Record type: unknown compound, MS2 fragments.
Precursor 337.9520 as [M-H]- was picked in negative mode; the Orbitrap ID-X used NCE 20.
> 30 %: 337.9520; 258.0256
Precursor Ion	C10H13BrNO3S2-
Fragments	258.0256 C10H12NO3S2-
Neutral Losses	BrH (hydrogen bromide) to 258.0256
Formula	C10H14BrNO3S2
Smiles	O=S(=O)(NCC1CCOCC1)c1ccc(Br)s1
